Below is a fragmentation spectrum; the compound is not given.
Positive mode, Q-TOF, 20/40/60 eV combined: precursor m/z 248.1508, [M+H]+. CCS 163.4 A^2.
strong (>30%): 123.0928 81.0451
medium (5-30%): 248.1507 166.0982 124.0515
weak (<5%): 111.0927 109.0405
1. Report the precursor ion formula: C12H18N5O+
2. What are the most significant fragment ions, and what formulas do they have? 124.0515 C5H6N3O+; 123.0928 C7H11N2+; 81.0451 C4H5N2+
3. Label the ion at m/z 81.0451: C4H5N2+
4. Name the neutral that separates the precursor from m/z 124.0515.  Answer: C7H12N2
5. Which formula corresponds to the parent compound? C12H17N5O
6. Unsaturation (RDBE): 7
7. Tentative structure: CCCn1cc(CNc2nc(C3CC3)no2)cn1
